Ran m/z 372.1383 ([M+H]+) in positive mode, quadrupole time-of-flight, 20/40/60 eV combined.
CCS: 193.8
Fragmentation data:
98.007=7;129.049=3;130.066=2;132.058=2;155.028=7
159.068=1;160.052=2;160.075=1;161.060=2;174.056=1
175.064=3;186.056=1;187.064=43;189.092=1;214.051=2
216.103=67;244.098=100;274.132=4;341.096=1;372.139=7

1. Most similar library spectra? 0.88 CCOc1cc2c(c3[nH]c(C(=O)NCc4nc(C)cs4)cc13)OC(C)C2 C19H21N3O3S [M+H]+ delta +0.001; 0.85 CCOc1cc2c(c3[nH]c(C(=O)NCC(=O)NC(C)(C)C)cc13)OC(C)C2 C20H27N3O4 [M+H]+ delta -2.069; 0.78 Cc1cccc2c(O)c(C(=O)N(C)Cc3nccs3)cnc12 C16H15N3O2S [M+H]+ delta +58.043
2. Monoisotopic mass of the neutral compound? 371.1304
3. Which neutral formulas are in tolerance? C19H21N3O3S (+1.8 ppm), C24H18FNO2 (-3.1 ppm), C14H28Cl2N3O2P (+3.8 ppm), C24H21NOS (-9.1 ppm); 96 CHNOPSFCl formulas within 10 ppm
4. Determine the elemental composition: C19H21N3O3S
5. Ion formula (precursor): C19H22N3O3S+
6. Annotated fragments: 244.098 C14H14NO3+, 216.103 C13H14NO2+, 187.064 C11H9NO2+, 155.028 C6H7N2OS+, 98.007 C4H4NS+
7. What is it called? 5-ethoxy-N,2-dimethyl-N-[(1,3-thiazol-4-yl)methyl]-2H,3H,8H-furo[3,2-g]indole-7-carboxamide
8. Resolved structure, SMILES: CCOc1cc2c(c3[nH]c(C(=O)N(C)Cc4cscn4)cc13)OC(C)C2
